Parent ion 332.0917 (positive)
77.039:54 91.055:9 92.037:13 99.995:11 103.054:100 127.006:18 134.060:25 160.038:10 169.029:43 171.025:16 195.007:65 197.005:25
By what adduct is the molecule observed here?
[M+H]+
Neutral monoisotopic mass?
331.0836
What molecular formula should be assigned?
C15H14ClN5O2
What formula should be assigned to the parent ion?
C15H15ClN5O2+
Annotated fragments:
195.007 C7H4ClN4O+, 103.054 C8H7+, 77.039 C6H5+
Diagnostic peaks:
91.055 = benzyl/tropylium; 77.039 = phenyl
Which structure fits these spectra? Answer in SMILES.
O=C(Nc1nc2ccc(Cl)cn2n1)NC(CO)c1ccccc1
Which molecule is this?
3-{6-chloro-[1,2,4]triazolo[1,5-a]pyridin-2-yl}-1-(2-hydroxy-1-phenylethyl)urea
Which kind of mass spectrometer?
Bruker timsTOF Pro 2
CE:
60 eV
CCS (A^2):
177.9
